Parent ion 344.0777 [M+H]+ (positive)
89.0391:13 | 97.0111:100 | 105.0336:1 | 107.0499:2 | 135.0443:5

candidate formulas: C18H17NO2S2 (+1.0 ppm), C15H16ClF2N3S (-5.0 ppm), C11H20ClFN3O2PS (+5.2 ppm); 91 CHNOPSFCl formulas within 10 ppm
formula: C18H17NO2S2
smiles: O=C(c1cccc(CO)c1)N(Cc1cccs1)Cc1cccs1
instrument: Bruker timsTOF Pro 2
collision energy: 60 eV
ccs: 260.5
